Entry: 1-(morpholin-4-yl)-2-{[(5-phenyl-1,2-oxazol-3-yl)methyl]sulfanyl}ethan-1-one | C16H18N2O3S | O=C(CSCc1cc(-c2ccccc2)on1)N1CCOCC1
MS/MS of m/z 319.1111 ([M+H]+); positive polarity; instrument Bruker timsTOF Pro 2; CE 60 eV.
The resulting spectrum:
70.066 (0.05) 77.039 (0.71) 86.061 (0.03) 88.077 (0.14) 91.055 (0.46) 100.076 (0.14) 103.055 (0.49) 105.034 (0.86) 115.055 (1.00) 117.058 (0.06) 118.065 (0.04) 128.050 (0.13) 130.066 (0.79) 131.050 (0.02) 132.048 (0.04) 135.027 (0.06) 144.057 (0.03) 147.027 (0.03) 159.027 (0.06) 186.038 (0.10)
CCS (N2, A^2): 175.0
